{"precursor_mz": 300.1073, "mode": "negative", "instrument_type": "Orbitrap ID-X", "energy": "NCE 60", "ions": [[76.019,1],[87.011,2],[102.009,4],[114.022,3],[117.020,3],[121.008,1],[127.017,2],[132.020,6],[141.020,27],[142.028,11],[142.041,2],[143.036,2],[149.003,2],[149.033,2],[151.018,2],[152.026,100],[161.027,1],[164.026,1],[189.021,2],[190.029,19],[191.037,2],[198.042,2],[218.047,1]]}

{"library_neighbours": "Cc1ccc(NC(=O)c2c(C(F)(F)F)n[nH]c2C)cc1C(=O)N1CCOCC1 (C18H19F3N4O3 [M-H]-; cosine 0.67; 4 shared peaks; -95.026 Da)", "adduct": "[M-H]-", "candidate_formulas": "C14H20FNO3S (-0.7 ppm), C12H14F3N5O (-1.6 ppm), C11H18F3NO5 (+2.9 ppm), C17H19NO2S (+3.1 ppm); 16 CHNOPSFCl formulas within 5 ppm", "formula": "C12H14F3N5O", "smiles": "Cc1[nH]nc(C(F)(F)F)c1C(=O)Nc1cnn(C(C)C)c1"}
